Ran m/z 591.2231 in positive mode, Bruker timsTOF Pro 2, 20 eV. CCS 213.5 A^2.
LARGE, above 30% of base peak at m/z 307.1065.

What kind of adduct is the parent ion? [2M+Na]+. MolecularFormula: C13H17FN2O4. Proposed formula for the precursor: C26H34F2N4NaO8+. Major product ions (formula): 307.1065 C13H17FN2NaO4+.
